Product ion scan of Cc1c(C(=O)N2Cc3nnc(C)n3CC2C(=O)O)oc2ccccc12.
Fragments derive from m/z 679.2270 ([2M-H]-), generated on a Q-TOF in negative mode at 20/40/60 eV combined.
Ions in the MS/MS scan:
strong (>30%): 200.072 295.120 339.110
medium (5-30%): 131.052
